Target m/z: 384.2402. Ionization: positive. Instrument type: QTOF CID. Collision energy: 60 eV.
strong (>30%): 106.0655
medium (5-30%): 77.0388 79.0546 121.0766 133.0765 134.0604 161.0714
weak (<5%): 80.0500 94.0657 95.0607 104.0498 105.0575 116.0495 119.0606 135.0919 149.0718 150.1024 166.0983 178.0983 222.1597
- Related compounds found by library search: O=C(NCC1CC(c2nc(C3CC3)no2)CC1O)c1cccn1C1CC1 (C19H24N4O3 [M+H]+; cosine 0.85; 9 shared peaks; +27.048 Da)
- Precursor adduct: [M+H]+
- Neutral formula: C21H29N5O2
- Assign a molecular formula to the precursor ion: C21H30N5O2+
- Top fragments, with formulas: 178.0983 C9H12N3O+, 161.0714 C9H9N2O+, 149.0718 C8H9N2O+, 134.0604 C8H8NO+, 133.0765 C8H9N2+, 121.0766 C7H9N2+, 106.0655 C7H8N+, 77.0388 C6H5+
- Annotated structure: Cn1cc(C2C(CNC(=O)c3cc[nH]c3C3CC3)CC(=O)N2C(C)(C)C)cn1
